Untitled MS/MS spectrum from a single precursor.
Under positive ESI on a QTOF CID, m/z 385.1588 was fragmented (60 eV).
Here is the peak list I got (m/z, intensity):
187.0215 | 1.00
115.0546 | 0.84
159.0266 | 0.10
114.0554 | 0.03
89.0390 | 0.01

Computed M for [M+H]+: 385.1588 - 1.0073 = 384.1515
Mass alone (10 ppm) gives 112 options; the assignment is C21H24N2O3S, error +2.0 ppm, RDBE 11.
Fragment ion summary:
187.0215 C11H7OS+, loss of C10H18N2O2
159.0266 C10H7S+, loss of C11H18N2O3
Conclusion: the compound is O=C(c1ccc(-c2ccccc2)s1)N1CCCC(C(=O)N2CCOCC2)C1, formula C21H24N2O3S.
